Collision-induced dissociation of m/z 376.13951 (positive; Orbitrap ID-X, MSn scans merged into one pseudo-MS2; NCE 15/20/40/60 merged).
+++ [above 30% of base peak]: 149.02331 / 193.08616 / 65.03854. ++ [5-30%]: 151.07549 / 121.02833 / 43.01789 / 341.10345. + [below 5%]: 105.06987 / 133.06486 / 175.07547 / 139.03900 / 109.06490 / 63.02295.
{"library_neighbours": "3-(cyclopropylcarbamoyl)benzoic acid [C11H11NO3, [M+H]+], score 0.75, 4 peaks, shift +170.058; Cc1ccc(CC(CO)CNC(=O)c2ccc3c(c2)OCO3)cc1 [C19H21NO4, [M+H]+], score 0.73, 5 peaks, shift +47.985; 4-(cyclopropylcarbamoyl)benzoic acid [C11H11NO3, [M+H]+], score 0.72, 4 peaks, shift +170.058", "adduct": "[M+NH4]+", "formula": "C19H18O7", "fragments": "341.10345 C19H17O6+; 193.08616 C11H13O3+; 151.07549 C9H11O2+; 149.02331 C8H5O3+; 121.02833 C7H5O2+; 105.06987 C8H9+; 65.03854 C5H5+; 43.01789 C2H3O+", "groups": "ester; ketone; alcohol; benzene ring", "smiles": "CC(=O)c1cc(C(O)C(C)O)ccc1OC(=O)c1ccc2c(c1)OCO2"}
